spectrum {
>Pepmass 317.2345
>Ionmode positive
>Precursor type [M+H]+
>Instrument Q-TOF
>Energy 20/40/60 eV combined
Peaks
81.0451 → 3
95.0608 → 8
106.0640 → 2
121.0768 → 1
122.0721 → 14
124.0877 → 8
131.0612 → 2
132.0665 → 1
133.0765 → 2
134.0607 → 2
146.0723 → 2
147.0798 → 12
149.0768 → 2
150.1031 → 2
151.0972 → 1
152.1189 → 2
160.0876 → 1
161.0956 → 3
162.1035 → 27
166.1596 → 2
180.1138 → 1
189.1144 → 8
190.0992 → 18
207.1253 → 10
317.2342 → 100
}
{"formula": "C18H28N4O", "smiles": "CCC1CCC(N(C(=O)c2cc(C)nc(NC)n2)C2CC2)CC1"}
